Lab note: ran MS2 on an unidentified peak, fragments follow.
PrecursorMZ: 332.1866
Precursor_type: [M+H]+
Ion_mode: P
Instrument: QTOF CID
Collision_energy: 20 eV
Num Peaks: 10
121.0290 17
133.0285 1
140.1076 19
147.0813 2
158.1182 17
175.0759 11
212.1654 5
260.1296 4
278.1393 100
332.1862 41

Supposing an [M+H]+ ion, M works out to 332.1866 - 1.0073 = 331.1793 Da.
26 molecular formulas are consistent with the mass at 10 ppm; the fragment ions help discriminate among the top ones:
C12H25N7O2S +0.8 ppm, 93%
C19H25NO4 +2.9 ppm, 100%
C13H26N5O3P +6.0 ppm, 93%
C12H22FN7O3 +7.6 ppm, 93%
Formula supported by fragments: C19H25NO4, +2.9 ppm, RDBE 8.
Diagnostic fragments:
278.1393 C15H20NO4+, loss of C4H6
260.1296 C15H18NO3+, loss of C4H8O
175.0759 C11H11O2+, loss of C8H15NO2
158.1182 C8H16NO2+, loss of C11H10O2
140.1076 C8H14NO+, loss of C11H12O3
121.0290 C7H5O2+, loss of C12H21NO2
Annotated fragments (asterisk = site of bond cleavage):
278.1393 *Oc1ccccc1C(=O)N1CCCC(CCC(=O)O)C1
260.1296 *c1ccccc1C(=O)N1CCCC(CCC(=O)O)C1
175.0759 *C(=O)c1ccccc1OCC1CC1
158.1182 *N1CCCC(CCC(=O)O)C1
All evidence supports C19H25NO4 with the connectivity O=C(O)CCC1CCCN(C(=O)c2ccccc2OCC2CC2)C1.
